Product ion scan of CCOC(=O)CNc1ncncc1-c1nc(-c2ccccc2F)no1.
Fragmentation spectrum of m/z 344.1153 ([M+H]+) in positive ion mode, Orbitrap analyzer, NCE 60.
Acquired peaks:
low, below 5%: [270.0787 [C13H9FN5O+] 80.0365 [C4H4N2+]]
mid, 5-30%: [180.0765 [C8H10N3O2+] 165.0406 152.0451 [C6H6N3O2+] 108.0553 [C5H6N3+] 54.0336 [C3H4N+]]
high, above 30% of base peak: [81.0443 [C4H5N2+]]
